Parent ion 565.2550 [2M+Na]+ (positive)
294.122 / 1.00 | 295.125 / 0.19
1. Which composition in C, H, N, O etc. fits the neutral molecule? C15H17N3O2
2. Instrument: Bruker timsTOF Pro 2
3. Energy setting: 40 eV
4. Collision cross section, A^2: 252.1
